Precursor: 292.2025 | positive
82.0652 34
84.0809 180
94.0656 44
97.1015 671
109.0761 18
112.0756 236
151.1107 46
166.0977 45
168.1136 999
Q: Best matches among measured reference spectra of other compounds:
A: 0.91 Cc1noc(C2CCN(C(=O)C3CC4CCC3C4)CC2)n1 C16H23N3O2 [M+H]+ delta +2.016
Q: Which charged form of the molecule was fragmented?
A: [M+H]+
Q: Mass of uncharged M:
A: 291.1947
Q: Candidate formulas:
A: C9H25N9S (-0.5 ppm), C16H25N3O2 (+1.9 ppm), C13H29N3O2S (-9.7 ppm); 8 CHNOPSFCl formulas within 10 ppm
Q: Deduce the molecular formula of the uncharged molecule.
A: C16H25N3O2
Q: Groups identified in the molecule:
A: amide, piperidine
Q: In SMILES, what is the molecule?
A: Cc1noc(C2CCN(C(=O)C3CCCC(C)C3)CC2)n1
Q: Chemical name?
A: 4-(3-methyl-1,2,4-oxadiazol-5-yl)-1-(3-methylcyclohexanecarbonyl)piperidine
Q: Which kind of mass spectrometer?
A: Bruker timsTOF Pro 2
Q: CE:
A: 40 eV
Q: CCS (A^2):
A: 174.6
